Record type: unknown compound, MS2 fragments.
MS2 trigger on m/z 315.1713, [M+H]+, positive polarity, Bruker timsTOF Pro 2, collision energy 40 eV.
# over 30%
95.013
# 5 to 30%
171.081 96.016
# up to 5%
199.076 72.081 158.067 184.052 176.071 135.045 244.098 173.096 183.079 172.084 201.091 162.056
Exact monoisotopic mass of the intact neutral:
314.1630
Note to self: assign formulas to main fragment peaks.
199.076 C13H11O2+, 171.081 C12H11O+, 95.013 C5H3O2+, 72.081 C4H10N+
Assignment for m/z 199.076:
C13H11O2+
What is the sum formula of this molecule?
C18H22N2O3
Number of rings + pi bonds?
9
What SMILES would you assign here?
COc1cccc(C(CNC(=O)c2ccco2)N2CCCC2)c1
Common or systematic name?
N-[2-(3-methoxyphenyl)-2-(pyrrolidin-1-yl)ethyl]furan-2-carboxamide
